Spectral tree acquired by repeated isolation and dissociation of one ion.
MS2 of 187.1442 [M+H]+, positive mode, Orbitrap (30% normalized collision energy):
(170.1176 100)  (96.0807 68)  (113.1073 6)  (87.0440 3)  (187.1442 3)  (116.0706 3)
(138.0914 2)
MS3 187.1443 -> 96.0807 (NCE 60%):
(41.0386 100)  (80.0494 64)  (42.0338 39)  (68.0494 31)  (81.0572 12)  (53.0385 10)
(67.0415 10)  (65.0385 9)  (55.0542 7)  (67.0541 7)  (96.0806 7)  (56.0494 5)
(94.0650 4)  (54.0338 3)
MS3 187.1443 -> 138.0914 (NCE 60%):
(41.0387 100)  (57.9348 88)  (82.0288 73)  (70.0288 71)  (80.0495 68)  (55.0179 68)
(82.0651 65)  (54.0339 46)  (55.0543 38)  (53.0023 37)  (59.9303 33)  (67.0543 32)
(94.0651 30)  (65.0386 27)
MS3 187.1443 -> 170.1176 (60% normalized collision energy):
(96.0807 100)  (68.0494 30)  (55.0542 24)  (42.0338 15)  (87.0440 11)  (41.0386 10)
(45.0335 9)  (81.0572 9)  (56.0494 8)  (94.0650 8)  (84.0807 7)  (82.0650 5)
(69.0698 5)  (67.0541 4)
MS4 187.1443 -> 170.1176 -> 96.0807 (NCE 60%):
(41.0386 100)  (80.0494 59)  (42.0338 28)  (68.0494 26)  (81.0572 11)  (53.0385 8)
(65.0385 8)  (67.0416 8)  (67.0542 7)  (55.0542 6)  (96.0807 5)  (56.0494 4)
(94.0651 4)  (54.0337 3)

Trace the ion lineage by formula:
C9H19N2O2+ -(C3H9NO2)-> C6H10N+
C9H19N2O2+ -(CH7NO)-> C8H12NO+
C9H19N2O2+ -(H3N)-> C9H16NO2+ -(C3H6O2)-> C6H10N+
{"formula": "C9H18N2O2", "smiles": "COC(=O)CCN1CCCC(N)C1"}
